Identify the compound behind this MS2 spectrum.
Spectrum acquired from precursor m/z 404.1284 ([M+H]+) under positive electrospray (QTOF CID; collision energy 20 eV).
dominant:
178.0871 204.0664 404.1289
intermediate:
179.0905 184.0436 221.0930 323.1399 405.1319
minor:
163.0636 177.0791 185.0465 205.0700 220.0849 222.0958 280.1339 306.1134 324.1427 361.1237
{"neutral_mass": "403.1202", "precursor_ion": "C19H22N3O5S+", "fragments": "323.1399 C19H19N2O3+, 221.0930 C11H13N2O3+, 204.0664 C11H10NO3+, 184.0436 C8H10NO2S+, 178.0871 C10H12NO2+", "formula": "C19H21N3O5S", "rdbe": "11", "groups": "amide; methoxy; sulfonamide; benzene ring; indole", "smiles": "COc1cc(OC)c2[nH]c(C(=O)NC(C)c3cccc(S(N)(=O)=O)c3)cc2c1", "name": "5,7-dimethoxy-N-[1-(3-sulfamoylphenyl)ethyl]-1H-indole-2-carboxamide"}
